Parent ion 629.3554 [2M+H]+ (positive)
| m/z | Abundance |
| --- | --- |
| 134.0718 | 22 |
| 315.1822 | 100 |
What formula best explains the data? C17H22N4O2. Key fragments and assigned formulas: 315.1822 C17H23N4O2+, 134.0718 C7H8N3+. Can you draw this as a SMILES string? O=C(CCC1CCCC1)NCC(=O)Nc1ccc2c[nH]nc2c1. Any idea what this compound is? 3-cyclopentyl-N-{[(2H-indazol-6-yl)carbamoyl]methyl}propanamide. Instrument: Bruker timsTOF Pro 2. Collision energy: 20 eV. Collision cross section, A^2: 249.8.
